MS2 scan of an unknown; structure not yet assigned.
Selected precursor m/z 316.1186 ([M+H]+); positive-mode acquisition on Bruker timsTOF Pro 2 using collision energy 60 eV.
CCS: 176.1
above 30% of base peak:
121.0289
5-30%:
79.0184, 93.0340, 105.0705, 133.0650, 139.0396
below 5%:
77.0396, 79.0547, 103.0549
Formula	C17H17NO5
Smiles	c1cccc2c1CC(C(=O)NCc1cc(C(=O)O)c(C)o1)CO2
Name	5-{[(3,4-dihydro-2H-1-benzopyran-3-yl)formamido]methyl}-2-methylfuran-3-carboxylic acid
